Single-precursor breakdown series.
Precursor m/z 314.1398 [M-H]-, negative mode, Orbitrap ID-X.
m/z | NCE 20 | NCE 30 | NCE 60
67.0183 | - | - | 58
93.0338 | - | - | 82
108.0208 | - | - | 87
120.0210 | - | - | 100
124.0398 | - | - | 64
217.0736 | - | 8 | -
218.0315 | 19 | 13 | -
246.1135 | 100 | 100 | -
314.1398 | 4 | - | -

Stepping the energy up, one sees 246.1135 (C14H16NO3-) lose its lead to 120.0210 (C7H4O2-).
Major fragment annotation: 246.1135 C14H16NO3-, 124.0398 C6H6NO2-, 120.0210 C7H4O2-, 108.0208 C6H4O2-, 93.0338 C6H5O-, 67.0183 C4H3O-
Formula: C18H21NO4
Tentative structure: CCOc1ccc(C(=O)NCC(O)(c2ccco2)C2CC2)cc1
